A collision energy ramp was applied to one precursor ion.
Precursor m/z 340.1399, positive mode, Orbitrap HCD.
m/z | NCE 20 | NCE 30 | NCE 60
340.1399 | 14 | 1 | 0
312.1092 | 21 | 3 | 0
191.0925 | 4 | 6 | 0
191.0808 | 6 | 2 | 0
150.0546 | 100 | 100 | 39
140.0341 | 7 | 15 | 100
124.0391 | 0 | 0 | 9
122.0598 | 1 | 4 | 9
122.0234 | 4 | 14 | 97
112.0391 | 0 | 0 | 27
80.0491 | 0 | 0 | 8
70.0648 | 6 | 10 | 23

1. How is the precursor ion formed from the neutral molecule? [M+H]+
2. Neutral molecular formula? C17H17N5O3
3. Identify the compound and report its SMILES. CCOc1ncccc1C(=O)N1CCC(Oc2nccnc2C#N)C1
